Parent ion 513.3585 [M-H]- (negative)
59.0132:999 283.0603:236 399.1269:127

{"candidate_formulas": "C32H50O5 (-0.1 ppm), C23H52F2N6S2 (-1.0 ppm), C27H51ClN4O3 (+1.6 ppm), C25H48ClFN8 (-3.3 ppm), C19H48FN10O3P (+4.9 ppm); 38 CHNOPSFCl formulas within 5 ppm", "formula": "C32H50O5", "fragments": "59.0132 C2H3O2-", "instrument": "Orbitrap ID-X", "collision_energy": "NCE 30"}
